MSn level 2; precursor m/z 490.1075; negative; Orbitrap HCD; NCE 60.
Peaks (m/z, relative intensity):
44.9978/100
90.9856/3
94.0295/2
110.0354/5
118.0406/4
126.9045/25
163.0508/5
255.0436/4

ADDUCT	[M+HCOO]-
FORMULA	C21H20FN3O5S
FRAGMENTS	255.0436 C10H11N2O4S-; 163.0508 C8H7N2O2-
CLASS	Pyridinecarboxylic acids and derivatives
SMILES	Cc1onc(-c2ccc(F)cc2)c1COc1ccc(C(=O)N2CCS(=O)(=O)CC2)cn1
NAME	Basmisanil
